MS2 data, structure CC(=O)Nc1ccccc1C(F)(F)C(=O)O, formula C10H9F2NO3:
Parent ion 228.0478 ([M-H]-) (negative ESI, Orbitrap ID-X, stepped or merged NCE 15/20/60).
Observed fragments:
mz,intensity,formula
40.0188,42,C2H2N-
102.0343,20,C7H4N-
116.0499,233,C8H6N-
144.0449,999,C9H6NO-
184.0573,989,C9H8F2NO-
228.0471,182,C10H8F2NO3-
